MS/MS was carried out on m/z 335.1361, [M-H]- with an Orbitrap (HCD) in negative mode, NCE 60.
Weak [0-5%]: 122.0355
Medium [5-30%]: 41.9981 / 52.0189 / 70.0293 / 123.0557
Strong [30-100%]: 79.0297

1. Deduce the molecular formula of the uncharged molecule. C15H20N4O5
2. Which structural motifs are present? carboxylic acid; amide; methoxy; piperidine
3. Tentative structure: COCCC(=O)N1CCC(NC(=O)c2cnc(C(=O)O)cn2)CC1
